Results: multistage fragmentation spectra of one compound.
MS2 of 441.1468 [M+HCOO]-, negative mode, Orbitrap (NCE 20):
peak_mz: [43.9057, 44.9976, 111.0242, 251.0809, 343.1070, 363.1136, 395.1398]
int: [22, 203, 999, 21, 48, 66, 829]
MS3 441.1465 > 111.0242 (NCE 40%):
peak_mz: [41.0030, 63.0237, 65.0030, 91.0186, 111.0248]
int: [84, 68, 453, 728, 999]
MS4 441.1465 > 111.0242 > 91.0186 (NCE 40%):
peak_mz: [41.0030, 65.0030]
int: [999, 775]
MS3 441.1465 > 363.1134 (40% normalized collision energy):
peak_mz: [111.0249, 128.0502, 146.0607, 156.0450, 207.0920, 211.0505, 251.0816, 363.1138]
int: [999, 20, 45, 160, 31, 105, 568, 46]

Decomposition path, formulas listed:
C23H22FN2O6- -(C14H19FN2O6)-> C9H3-
C23H22FN2O6- -(C2H6O3)-> C21H16FN2O3-
Q: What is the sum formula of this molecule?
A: C22H21FN2O4
Q: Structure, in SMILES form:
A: COC(=O)C1CC(Oc2ccccc2F)CN1C(=O)Cc1c[nH]c2ccccc12
